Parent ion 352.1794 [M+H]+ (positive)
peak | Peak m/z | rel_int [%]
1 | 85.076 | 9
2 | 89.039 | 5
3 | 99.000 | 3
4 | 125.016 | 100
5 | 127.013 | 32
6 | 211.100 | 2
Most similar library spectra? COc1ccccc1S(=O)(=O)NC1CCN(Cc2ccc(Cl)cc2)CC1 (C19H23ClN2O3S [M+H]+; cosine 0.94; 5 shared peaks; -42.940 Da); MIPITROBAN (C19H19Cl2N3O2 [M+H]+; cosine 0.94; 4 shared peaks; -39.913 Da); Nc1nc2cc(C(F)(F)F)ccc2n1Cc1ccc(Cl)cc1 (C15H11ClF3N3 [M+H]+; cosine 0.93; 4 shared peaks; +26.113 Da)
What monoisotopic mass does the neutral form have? 351.1714
Based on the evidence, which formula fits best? C18H26ClN3O2
Q: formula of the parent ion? C18H27ClN3O2+
Inferred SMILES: CC(C)(C)C(=O)NCC(=O)N1CCN(Cc2cccc(Cl)c2)CC1
Instrument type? Bruker timsTOF Pro 2
CE: 60 eV
CCS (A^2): 180.0
